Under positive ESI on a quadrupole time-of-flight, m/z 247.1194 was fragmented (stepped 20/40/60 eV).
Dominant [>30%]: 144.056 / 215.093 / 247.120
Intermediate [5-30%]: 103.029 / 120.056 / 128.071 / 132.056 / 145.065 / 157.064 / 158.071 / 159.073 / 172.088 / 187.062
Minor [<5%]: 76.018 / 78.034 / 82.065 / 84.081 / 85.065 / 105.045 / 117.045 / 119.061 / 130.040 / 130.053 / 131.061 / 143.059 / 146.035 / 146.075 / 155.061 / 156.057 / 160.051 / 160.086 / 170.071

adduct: [M+H]+
candidate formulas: C12H14N4O2 (+1.8 ppm), C10H19N2O3P (-4.9 ppm), C7H14F4N4O (+7.1 ppm); 11 CHNOPSFCl formulas within 10 ppm
formula: C12H14N4O2
smiles: COC(=O)N1CCC(Nc2ncccc2C#N)C1
